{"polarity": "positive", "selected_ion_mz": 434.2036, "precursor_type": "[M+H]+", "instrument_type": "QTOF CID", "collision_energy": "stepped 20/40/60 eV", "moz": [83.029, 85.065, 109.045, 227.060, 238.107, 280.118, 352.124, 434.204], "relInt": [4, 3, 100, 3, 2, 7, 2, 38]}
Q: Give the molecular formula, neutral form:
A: C21H28FN5O2S
Q: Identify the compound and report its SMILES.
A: O=C(CSc1nnnn1CC1CCCO1)N(Cc1ccc(F)cc1)C1CCCCC1
